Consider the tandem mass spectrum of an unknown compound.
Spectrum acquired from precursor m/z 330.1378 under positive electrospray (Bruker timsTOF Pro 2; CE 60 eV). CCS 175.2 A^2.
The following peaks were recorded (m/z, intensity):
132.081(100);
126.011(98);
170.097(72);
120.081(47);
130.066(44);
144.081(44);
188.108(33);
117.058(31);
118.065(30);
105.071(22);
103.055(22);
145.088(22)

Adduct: [M+H]+
Formula: C18H20ClN3O
Smiles: CC(NCc1ccc(Cl)cn1)c1cccc(N2CCCC2=O)c1
